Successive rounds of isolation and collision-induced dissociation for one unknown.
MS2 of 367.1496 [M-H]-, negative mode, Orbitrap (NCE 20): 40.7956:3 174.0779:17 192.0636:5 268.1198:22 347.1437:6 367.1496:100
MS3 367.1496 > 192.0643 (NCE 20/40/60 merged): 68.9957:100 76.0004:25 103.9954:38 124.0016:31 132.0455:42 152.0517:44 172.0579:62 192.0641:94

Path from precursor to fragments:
C16H18F3N6O- -(C8H9N5)-> C8H9F3NO-
- Write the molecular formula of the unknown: C16H19F3N6O
- In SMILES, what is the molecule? Cn1nccc1-c1ccc(N2CCC(C(=O)NCC(F)(F)F)CC2)nn1
